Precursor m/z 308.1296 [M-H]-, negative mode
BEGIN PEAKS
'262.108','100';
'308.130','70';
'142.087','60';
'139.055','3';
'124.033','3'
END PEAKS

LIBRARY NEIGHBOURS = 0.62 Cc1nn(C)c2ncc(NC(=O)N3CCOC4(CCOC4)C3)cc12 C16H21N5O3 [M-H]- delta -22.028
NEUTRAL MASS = 309.1376
CANDIDATE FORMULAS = C16H20FNO4 (-2.5 ppm), C17H16FN5 (-6.8 ppm), C12H24NO6P (+8.9 ppm), C17H18F3NO (+9.1 ppm); 32 CHNOPSFCl formulas within 10 ppm
FORMULA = C16H20FNO4
GROUPS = carboxylic acid, amide, methoxy, benzene ring, aryl fluoride
SMILES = COc1ccc(CC(=O)NC2CCC(C(=O)O)CC2)cc1F
INSTRUMENT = Bruker timsTOF Pro 2
COLLISION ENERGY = 20 eV
CCS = 184.0
